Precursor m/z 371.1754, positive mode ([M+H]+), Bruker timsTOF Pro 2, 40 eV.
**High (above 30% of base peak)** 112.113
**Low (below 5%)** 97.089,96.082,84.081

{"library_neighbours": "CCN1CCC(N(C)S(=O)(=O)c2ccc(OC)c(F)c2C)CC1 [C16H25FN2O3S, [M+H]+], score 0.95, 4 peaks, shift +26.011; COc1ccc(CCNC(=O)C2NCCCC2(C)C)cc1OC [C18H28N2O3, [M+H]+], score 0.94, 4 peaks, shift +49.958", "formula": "C16H26N4O4S", "fragments": "112.113 C7H14N+, 84.081 C5H10N+", "smiles": "n1occc1CS(=O)(=O)N1CCN(C(=O)C2NCCCC2(C)C)CC1"}
